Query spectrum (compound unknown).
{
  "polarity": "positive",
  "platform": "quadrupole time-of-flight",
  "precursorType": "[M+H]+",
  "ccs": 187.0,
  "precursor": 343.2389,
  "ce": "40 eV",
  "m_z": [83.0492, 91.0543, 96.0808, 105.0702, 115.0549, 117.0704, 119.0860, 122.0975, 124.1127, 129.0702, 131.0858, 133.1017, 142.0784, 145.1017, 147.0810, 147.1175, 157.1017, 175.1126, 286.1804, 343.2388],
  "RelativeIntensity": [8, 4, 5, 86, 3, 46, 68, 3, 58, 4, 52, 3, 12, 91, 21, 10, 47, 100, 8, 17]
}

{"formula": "C21H30N2O2", "smiles": "Cc1ccc(C2(C(=O)NC3CCN(C4CC4)CC3)CCOCC2)cc1"}
